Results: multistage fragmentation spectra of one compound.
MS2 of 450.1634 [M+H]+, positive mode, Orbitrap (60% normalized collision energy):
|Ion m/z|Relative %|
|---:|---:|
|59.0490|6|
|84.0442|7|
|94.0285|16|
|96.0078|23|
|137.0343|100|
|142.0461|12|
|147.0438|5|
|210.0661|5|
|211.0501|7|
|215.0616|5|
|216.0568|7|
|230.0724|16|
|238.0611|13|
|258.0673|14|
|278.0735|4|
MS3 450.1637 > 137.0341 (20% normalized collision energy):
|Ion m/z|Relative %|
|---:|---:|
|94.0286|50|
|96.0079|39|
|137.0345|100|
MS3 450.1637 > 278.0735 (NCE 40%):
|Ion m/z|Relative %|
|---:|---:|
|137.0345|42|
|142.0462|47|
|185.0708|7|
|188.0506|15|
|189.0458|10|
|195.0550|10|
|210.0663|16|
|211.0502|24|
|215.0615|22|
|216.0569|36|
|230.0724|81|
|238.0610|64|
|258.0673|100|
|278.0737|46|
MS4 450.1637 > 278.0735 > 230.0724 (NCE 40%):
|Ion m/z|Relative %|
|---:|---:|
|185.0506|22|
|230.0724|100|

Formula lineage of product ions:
C22H23F3N3O4+ -(C16H18F3NO2)-> C6H5N2O2+
C22H23F3N3O4+ -(C9H13FO2)-> C13H10F2N3O2+
Which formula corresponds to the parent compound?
C22H22F3N3O4
Write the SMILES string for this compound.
C(F)(F)(F)c1ccccc1NC(=O)C1=C(C)NC(=O)NC1c1ccc(OCCOC)cc1
